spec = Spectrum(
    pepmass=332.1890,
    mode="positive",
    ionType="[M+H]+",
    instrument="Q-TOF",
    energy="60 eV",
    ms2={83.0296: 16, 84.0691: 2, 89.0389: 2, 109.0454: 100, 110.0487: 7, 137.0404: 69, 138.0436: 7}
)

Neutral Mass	331.1808
Diagnostic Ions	109.0454 = fluorobenzyl
Formula	C17H22FN5O
Groups	amide, tertiary amine, benzene ring, piperazine, aryl fluoride
Name	1-[(5-ethyl-1H-1,2,4-triazol-3-yl)methyl]-4-(3-fluoro-4-methylbenzoyl)piperazine
Smiles	c1(CN2CCN(C(=O)c3ccc(C)c(F)c3)CC2)n[nH]c(CC)n1
